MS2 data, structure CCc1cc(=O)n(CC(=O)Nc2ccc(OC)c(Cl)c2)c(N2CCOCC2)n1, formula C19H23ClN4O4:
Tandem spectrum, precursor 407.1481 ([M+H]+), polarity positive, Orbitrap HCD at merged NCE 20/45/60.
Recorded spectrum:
98.0597(6)
123.0550(5) [C6H7N2O+]
163.0626(5)
166.0973(28) [C8H12N3O+]
192.1131(20) [C10H14N3O+]
210.1237(100) [C10H16N3O2+]
250.1186(14) [C12H16N3O3+]
407.1476(71) [C19H24ClN4O4+]
